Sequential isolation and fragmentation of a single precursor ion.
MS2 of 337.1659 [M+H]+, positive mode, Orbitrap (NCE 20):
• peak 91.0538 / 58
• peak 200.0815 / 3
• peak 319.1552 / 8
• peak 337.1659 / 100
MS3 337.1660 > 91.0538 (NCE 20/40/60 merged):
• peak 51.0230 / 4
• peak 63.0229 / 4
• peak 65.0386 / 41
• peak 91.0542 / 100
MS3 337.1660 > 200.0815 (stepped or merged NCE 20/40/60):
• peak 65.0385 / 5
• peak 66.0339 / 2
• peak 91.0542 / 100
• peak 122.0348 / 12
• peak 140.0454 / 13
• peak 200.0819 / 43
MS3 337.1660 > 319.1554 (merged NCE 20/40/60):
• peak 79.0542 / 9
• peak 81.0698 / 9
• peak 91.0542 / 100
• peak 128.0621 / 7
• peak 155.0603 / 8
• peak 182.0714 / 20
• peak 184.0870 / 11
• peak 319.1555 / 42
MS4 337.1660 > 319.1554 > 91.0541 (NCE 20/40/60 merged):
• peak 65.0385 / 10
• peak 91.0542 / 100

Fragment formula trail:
C19H21N4O2+ -(C12H14N4O2)-> C7H7+
C19H21N4O2+ -(C8H11NO)-> C11H10N3O+
C19H21N4O2+ -(H2O)-> C19H19N4O+ -(C12H12N4O)-> C7H7+
Formula: C19H20N4O2
Smiles: O=C(Nc1ccn(Cc2ccccc2)n1)c1noc2c1CCCCC2
Name: N-(1-benzyl-1H-pyrazol-3-yl)-4H,5H,6H,7H,8H-cyclohepta[d][1,2]oxazole-3-carboxamide
